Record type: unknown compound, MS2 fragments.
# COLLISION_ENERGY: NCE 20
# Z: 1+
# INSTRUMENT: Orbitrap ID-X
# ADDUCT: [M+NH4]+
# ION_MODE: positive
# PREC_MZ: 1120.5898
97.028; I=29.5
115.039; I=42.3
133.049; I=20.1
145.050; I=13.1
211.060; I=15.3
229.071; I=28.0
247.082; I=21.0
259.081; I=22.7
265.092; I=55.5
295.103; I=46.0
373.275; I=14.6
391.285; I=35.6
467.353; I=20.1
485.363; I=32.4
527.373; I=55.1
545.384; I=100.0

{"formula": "C54H86O23", "smiles": "CC(=C)C(C)C1OC23CC4(CO2)C(CCC2C5(C)CCC(OC6OCC(O)C(OC7OC(CO)C(O)C(OC8OCC(O)C(O)C8O)C7O)C6OC6OC(CO)C(O)C6O)C(C)(C)C5CCC24C)C3C(C)(O)C1OC(C)=O"}
